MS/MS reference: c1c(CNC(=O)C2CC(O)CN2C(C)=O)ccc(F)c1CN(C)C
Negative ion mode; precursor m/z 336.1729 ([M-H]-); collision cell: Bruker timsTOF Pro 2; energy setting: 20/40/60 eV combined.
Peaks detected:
Peak m/z	norm. int.	annotation
152.087	0.06	C9H11FN-
209.107	0.02
237.140	0.08	C13H18FN2O-
276.153	0.16	C15H19FN3O-
294.163	1.00	C15H21FN3O2-
336.173	0.64	C17H23FN3O3-
Collision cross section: 181.9
